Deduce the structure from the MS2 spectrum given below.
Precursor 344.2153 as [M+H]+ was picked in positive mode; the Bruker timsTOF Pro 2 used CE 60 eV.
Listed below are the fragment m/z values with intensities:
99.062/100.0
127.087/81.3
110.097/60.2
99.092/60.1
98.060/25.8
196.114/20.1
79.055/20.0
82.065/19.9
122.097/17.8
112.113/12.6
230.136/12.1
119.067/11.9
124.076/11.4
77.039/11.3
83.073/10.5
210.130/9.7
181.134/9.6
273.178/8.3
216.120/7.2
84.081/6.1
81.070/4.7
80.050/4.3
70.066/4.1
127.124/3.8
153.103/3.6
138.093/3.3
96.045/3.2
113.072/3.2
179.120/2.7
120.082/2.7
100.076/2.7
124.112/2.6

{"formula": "C17H27F2N3O2", "smiles": "C1CC(F)(F)CCC1C(=O)NC1CCN(C2CCN(C)C2=O)CC1"}
